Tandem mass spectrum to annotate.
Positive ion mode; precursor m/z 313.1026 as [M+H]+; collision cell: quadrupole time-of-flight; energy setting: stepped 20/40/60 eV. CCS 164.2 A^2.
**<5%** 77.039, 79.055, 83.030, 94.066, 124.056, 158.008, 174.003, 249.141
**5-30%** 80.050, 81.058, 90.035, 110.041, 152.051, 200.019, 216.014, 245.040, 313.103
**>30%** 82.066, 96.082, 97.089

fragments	152.051 C8H7FNO+, 110.041 C6H5FN+, 97.089 C6H11N+, 96.082 C6H10N+, 82.066 C5H8N+
formula	C14H17FN2O3S
rdbe	7
smiles	c1cc(S(=O)(=O)N2CCCC3CC32)cc(NC(C)=O)c1F
